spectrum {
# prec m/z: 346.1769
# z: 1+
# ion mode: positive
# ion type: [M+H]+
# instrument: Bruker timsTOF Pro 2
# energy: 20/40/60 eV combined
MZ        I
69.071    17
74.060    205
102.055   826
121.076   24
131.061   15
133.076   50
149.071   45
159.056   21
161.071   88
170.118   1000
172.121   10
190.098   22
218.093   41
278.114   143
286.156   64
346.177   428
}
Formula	C18H23N3O4
Groups	ester; amide; lactam; methoxy; tertiary amine; benzene ring
Smiles	COC(=O)CN(CC(=O)N1CC(=O)Nc2ccccc21)C1CCCC1
Name	methyl 2-{cyclopentyl[2-oxo-2-(3-oxo-1,2,3,4-tetrahydroquinoxalin-1-yl)ethyl]amino}acetate
